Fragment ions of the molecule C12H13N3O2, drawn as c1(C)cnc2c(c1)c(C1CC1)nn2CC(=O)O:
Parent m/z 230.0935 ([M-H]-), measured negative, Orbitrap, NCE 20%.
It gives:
mz,intensity,formula
66.034,111,
119.061,60,
169.064,37,C10H7N3-
184.088,35,C11H10N3-
186.103,999,C11H12N3-
230.093,77,C12H12N3O2-
